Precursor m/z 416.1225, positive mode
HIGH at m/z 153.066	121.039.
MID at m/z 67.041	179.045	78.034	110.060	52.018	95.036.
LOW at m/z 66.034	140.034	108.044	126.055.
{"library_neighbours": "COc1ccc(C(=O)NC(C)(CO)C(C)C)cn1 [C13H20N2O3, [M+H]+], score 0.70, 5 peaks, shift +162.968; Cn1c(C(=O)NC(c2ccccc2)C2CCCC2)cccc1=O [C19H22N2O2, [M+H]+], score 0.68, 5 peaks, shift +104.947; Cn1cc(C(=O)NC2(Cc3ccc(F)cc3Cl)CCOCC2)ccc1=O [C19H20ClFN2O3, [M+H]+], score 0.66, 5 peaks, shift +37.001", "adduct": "[M+H]+", "formula": "C21H16F3N3O3", "fragments": "153.066 C7H9N2O2+; 121.039 C6H5N2O+; 67.041 C4H5N+", "rdbe": "14", "smiles": "c1(OC)ccncc1C(=O)NC(=O)Nc1ccc(-c2ccccc2)c(C(F)(F)F)c1", "name": "S1P1 Agonist III", "instrument": "Orbitrap ID-X, MSn scans merged into one pseudo-MS2", "collision_energy": "merged NCE 20/30/40/60"}
